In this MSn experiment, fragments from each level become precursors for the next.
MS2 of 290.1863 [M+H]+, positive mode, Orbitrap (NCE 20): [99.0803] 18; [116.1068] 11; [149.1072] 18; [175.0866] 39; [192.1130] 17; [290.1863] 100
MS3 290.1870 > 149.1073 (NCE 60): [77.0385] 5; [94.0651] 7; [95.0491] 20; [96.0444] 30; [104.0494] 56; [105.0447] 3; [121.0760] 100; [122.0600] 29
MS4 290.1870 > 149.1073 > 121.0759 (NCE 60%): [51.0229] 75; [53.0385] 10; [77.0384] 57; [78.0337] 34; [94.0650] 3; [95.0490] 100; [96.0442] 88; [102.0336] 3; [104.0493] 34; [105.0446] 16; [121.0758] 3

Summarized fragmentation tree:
C16H24N3O2+ -(C7H11NO2)-> C9H13N2+ -(C2H4)-> C7H9N2+
What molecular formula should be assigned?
C16H23N3O2
Best-matching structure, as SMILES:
CC1OCCC1(C)NC(=O)Nc1ccc(C2CCC2)cn1
